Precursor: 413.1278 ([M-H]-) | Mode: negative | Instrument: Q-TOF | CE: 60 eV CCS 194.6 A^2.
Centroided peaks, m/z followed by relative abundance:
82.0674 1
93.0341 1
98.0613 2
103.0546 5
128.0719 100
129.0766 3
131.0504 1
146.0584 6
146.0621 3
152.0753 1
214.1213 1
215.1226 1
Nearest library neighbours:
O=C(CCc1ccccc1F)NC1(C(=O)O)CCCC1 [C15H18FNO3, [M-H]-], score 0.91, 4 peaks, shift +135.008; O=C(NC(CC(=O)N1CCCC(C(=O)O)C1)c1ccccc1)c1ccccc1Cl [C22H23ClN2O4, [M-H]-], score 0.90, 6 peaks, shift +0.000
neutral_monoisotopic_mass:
414.1346
Formulas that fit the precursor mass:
C22H23ClN2O4 (+1.1 ppm), C25H22ClF3 (-2.7 ppm), C10H26ClF3N8S2 (-2.8 ppm), C13H28ClN6O3PS (-4.6 ppm), C14H24F2N4O6S (-8.2 ppm); 192 CHNOPSFCl formulas within 10 ppm
What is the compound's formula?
C22H23ClN2O4
Which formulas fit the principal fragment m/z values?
128.0719 C6H10NO2-, 103.0546 C8H7-
Q: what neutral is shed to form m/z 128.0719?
C16H12ClNO2
Write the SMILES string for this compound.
CC1(C(=O)O)CCN(C(=O)CC(NC(=O)c2ccccc2Cl)c2ccccc2)C1
